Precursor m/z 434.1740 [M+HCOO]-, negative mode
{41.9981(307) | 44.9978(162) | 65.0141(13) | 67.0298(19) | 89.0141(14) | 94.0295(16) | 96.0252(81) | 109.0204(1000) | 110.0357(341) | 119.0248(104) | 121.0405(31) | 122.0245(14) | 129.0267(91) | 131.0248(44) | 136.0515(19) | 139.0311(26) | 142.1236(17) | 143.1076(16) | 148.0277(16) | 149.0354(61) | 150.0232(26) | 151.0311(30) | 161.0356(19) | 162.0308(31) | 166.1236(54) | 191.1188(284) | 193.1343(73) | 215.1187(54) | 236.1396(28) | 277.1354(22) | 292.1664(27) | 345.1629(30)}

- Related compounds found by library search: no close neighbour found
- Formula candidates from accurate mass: C17H25F2N3O5 (-1.1 ppm), C13H32N3O6PS (+2.2 ppm), C12H28FN5O6S (+3.5 ppm), C15H25ClFN7O2 (+4.0 ppm); 44 CHNOPSFCl formulas within 5 ppm
- Molecular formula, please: C17H25F2N3O5
- Which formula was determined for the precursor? C18H26F2N3O7-
- Formula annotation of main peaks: 119.0248 C6H3N2O-, 110.0357 C4H4N3O-, 41.9981 CNO-
- Characteristic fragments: 41.9981 = cyanate
- Tentative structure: n1c(NC(=O)C(CCC)CCC)ccn(C2OC(CO)C(O)C2(F)F)c1=O
- MS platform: Orbitrap ID-X
- CE: NCE 60
